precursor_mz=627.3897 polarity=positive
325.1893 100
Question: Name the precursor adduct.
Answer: [2M+Na]+
Question: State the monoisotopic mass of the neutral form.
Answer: 302.1994
Question: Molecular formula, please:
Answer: C18H26N2O2
Question: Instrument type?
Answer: Bruker timsTOF Pro 2
Question: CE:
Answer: 60 eV
Question: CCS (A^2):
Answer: 257.6
